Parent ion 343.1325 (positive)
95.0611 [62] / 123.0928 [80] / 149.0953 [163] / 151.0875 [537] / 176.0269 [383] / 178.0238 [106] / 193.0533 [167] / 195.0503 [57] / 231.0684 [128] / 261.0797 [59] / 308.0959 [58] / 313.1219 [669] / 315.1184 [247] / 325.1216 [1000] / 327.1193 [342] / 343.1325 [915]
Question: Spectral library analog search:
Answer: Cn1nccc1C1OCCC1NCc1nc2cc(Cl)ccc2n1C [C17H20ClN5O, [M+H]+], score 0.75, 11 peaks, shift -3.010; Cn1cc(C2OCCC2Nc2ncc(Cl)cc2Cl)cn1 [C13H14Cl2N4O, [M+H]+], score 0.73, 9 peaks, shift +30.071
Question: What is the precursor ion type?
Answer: [M+H]+
Question: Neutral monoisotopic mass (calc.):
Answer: 342.1247
Question: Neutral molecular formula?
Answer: C18H19ClN4O
Question: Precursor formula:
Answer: C18H20ClN4O+
Question: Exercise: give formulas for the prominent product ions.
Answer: 325.1216 C18H18ClN4+, 313.1219 C17H18ClN4+, 193.0533 C10H10ClN2+, 176.0269 C10H7ClN+, 151.0875 C8H11N2O+
Question: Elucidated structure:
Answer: Cn1nccc1C1OCCC1NCc1cc(Cl)cc2cccnc12
Question: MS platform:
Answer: Bruker timsTOF Pro 2
Question: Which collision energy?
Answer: 20 eV
Question: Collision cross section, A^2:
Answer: 176.0
